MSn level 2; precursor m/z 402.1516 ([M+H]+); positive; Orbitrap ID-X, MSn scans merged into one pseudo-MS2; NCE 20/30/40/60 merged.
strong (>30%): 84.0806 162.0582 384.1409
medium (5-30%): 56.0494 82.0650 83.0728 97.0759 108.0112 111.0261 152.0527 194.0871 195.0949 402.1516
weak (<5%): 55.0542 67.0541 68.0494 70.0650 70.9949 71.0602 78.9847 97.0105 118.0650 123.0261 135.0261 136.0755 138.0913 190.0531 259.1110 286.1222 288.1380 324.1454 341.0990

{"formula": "C17H27N3O4S2", "smiles": "CS(=O)(=O)N1CCC(C(=O)N2CCN(CC(O)c3cccs3)CC2)CC1"}
